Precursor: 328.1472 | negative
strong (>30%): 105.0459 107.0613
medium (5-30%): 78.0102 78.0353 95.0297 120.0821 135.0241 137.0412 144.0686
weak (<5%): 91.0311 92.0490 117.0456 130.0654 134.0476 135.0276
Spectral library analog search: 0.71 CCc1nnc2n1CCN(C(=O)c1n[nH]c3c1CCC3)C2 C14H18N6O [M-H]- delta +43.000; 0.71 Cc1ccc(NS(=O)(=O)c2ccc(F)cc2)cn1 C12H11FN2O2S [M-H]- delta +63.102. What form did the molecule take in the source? [M-H]-. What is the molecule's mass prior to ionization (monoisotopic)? 329.1540. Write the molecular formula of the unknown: C18H20FN3O2. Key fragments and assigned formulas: 137.0412 C8H6FO-, 117.0456 C7H5N2-, 107.0613 C6H7N2-, 105.0459 C6H5N2-, 95.0297 C6H4F-, 92.0490 C6H6N-, 78.0353 C5H4N-, 78.0102 C3N3-. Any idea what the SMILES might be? CC1CN(C(=O)c2n[nH]c3c2CCC3)CC(c2ccc(F)cc2)O1. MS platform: Bruker timsTOF Pro 2. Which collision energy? 60 eV. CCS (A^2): 183.8.
